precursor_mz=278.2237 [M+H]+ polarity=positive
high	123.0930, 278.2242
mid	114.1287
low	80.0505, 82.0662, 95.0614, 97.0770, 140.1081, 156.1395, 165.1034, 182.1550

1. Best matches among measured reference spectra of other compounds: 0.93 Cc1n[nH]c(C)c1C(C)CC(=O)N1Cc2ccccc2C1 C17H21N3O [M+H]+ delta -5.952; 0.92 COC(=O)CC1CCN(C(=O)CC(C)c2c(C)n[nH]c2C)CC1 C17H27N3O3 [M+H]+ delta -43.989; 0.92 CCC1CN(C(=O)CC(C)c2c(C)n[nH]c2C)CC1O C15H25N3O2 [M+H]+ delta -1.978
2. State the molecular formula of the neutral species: C16H27N3O
3. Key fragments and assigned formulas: 156.1395 C9H18NO+, 140.1081 C8H14NO+, 123.0930 C7H11N2+, 114.1287 C7H16N+
4. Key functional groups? amide; piperidine; pyrazole
5. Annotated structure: CCC1CCCN(C(=O)CC(C)c2c(C)n[nH]c2C)C1
6. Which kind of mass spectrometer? Bruker timsTOF Pro 2
7. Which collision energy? 20/40/60 eV combined
